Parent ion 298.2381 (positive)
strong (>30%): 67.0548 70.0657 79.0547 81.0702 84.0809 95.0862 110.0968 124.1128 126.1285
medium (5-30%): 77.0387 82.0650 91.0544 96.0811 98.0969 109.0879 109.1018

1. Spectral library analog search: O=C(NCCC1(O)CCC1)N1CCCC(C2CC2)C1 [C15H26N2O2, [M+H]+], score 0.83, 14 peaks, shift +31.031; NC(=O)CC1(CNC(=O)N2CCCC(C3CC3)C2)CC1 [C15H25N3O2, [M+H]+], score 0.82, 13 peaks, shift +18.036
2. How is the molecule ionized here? [M+H]+
3. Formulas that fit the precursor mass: C17H31NO3 (+1.4 ppm), C10H28FN7O2 (+6.6 ppm), C15H28FN5 (-6.9 ppm), C15H30F3NO (+9.7 ppm)
4. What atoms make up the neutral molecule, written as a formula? C17H31NO3
5. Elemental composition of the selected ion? C17H32NO3+
6. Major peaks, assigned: 126.1285 C8H16N+, 81.0702 C6H9+, 67.0548 C5H7+
7. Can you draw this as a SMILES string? COCCC1CCCCN(C(=O)CC2(O)CCCCC2)C1
8. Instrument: Bruker timsTOF Pro 2
9. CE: 60 eV
10. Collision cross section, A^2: 171.9
